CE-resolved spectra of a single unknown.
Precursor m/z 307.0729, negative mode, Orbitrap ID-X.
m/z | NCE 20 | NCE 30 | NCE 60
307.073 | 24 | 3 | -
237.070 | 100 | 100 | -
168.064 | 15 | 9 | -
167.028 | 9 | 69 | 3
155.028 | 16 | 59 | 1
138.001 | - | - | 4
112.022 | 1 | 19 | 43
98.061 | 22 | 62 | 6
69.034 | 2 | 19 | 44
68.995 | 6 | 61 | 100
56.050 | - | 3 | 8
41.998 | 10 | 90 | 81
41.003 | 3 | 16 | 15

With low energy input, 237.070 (C11H13N2O2S-) is the prominent product ion; with high energy input, 68.995 (CF3-) is.
Anyone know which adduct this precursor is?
[M-H]-
Determine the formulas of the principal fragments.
237.070 C11H13N2O2S-, 167.028 C7H7N2OS-, 155.028 C6H7N2OS-, 98.061 C5H8NO-, 69.034 C4H5O-, 68.995 CF3-, 41.998 CNO-, 41.003 C2HO-
Formula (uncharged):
C12H15F3N2O2S
Suggested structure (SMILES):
C(F)(F)(F)C1(O)CCN(C(=O)Nc2cscc2C)CC1
